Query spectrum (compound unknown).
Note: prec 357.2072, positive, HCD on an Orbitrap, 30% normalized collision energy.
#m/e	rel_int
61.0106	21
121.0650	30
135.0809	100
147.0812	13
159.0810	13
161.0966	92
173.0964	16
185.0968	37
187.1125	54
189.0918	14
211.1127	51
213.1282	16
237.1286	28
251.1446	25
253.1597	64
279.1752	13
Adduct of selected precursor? [M+H-H2O]+. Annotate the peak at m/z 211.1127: C15H15O+. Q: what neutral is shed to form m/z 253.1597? C4H8O3. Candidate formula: C22H30O5. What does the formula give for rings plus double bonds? 8. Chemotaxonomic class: Lipids and lipid-like molecules > Steroids and steroid derivatives > Hydroxysteroids. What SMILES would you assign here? CC12CC(O)C3C(CC(C)C4=CC(=O)C=CC43C)C1CCC2(O)C(=O)CO. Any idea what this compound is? methylprednisolone.
